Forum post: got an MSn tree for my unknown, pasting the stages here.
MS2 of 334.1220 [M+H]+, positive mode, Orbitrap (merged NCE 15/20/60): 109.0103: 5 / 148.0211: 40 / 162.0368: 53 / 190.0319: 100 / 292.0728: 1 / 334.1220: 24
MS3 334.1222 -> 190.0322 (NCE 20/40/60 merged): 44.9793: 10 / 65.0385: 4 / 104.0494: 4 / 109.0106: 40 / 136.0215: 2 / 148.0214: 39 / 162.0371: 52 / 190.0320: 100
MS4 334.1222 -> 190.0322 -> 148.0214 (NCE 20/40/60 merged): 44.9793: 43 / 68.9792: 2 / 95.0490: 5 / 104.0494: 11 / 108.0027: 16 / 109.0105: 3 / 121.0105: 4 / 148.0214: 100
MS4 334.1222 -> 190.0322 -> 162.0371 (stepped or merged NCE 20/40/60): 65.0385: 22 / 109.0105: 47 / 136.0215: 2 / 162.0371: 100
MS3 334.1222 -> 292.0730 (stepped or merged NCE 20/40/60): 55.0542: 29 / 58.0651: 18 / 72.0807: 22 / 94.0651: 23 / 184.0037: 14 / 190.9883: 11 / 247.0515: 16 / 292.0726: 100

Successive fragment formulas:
C16H20N3O3S+ -(C6H12N2O2)-> C10H8NOS+ -(C2H2O)-> C8H6NS+
C16H20N3O3S+ -(C6H12N2O2)-> C10H8NOS+ -(CO)-> C9H8NS+
{"formula": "C16H19N3O3S", "name": "1-[3-(1,3-benzothiazol-2-yl)propanoyl]-4-hydroxypiperidine-4-carboxamide", "smiles": "NC(=O)C1(O)CCN(C(=O)CCc2nc3ccccc3s2)CC1"}
